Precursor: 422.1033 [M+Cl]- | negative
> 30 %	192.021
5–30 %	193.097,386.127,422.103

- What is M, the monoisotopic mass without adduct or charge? 387.1350
- Candidate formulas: C18H18FN5O4 (-1.0 ppm), C20H22ClN3O3 (-2.8 ppm), C13H21N7O5S (+3.6 ppm), C11H15F6N9 (-4.0 ppm); 55 CHNOPSFCl formulas within 5 ppm
- Which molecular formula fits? C20H22ClN3O3
- Can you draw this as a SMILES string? O=C(NC1CC(=O)N(c2ccc(Cl)cc2)C1)N(CCO)Cc1ccccc1
- Which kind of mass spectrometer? Orbitrap ID-X
- Which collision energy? NCE 20
